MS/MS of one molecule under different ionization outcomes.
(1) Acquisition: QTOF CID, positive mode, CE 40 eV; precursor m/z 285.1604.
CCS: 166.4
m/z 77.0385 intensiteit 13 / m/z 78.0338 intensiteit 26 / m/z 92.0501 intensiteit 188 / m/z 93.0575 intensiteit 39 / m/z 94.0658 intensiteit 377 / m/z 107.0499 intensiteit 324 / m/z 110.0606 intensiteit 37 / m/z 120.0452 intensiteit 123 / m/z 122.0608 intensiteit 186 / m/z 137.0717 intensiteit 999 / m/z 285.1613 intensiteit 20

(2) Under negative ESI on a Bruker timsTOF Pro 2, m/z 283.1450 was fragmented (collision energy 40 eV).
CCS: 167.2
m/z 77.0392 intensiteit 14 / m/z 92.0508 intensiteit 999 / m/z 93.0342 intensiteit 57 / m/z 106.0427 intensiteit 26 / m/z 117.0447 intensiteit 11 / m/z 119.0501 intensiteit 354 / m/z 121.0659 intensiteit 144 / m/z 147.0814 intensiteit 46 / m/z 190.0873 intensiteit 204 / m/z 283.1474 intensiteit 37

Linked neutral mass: 284.1531 from 285.1604 as [M+H]+, 284.1523 from 283.1450 as [M-H]-
Q: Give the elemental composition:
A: C17H20N2O2
Q: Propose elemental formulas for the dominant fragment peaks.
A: from the [M-H]- precursor, 190.0873 C11H12NO2-; 121.0659 C8H9O-; 119.0501 C8H7O-; 93.0342 C6H5O-; 92.0508 C6H6N-
Q: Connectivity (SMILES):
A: Cc1cncc(C(=O)NC(C)CCc2ccc(O)cc2)c1
Q: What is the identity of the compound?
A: N-[4-(4-hydroxyphenyl)butan-2-yl]-5-methylpyridine-3-carboxamide
